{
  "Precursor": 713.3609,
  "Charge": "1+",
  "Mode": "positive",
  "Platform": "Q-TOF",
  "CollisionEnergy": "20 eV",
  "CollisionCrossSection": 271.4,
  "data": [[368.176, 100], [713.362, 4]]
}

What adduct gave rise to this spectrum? [2M+Na]+
Neutral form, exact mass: 345.1853
Composition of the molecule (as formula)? C19H24FN3O2
